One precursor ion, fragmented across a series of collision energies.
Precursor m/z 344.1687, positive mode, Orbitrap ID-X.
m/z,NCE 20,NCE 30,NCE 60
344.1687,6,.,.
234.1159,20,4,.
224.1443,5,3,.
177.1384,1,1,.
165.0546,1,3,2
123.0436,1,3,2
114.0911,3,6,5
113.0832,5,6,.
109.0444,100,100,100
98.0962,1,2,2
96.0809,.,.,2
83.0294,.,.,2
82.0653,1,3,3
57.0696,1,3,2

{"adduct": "[M+H]+", "fragments": "234.1159 C10H20NO3S+; 109.0444 C7H6F+", "formula": "C17H26FNO3S", "smiles": "CCCCS(=O)(=O)N1CCC(COCc2ccc(F)cc2)CC1"}
